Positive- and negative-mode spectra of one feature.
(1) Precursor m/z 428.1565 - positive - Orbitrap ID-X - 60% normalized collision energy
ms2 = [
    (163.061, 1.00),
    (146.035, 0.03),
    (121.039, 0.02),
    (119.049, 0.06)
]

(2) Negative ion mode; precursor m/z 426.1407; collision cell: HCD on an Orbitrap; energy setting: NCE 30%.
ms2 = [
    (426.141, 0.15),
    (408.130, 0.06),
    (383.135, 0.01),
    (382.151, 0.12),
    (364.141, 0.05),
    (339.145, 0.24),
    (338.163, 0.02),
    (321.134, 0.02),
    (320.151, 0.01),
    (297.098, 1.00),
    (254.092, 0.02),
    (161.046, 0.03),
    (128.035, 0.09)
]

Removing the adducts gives 427.1492 from 428.1565 as [M+H]+; 427.1480 from 426.1407 as [M-H]-.
1. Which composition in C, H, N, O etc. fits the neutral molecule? C20H21N5O6
2. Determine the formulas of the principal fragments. from the [M-H]- precursor, 408.130 C20H18N5O5-, 382.151 C19H20N5O4-, 364.141 C19H18N5O3-, 339.145 C18H19N4O3-, 128.035 C5H6NO3-
3. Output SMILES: NC1=NC(=O)C2C(CCc3ccc(C(=O)NC(CCC(=O)O)C(=O)O)cc3)=CN=C2N1
4. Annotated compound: Pemetrexed (disodium hemipenta
